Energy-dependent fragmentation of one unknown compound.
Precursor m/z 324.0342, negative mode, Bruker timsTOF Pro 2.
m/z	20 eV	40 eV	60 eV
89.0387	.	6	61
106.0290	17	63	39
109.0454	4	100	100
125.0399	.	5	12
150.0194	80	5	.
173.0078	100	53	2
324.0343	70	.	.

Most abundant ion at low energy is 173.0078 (C7H6FO2S-); at high energy it is 109.0454 (C7H6F-).
adduct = [M-H]-
fragments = 173.0078 C7H6FO2S-, 150.0194 C7H4NO3-, 109.0454 C7H6F-, 106.0290 C6H4NO-, 89.0387 C7H5-
formula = C14H12FNO5S
smiles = Cc1cc(F)cc(S(=O)(=O)Nc2ccc(C(=O)O)cc2O)c1
name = 4-(3-fluoro-5-methylbenzenesulfonamido)-3-hydroxybenzoic acid
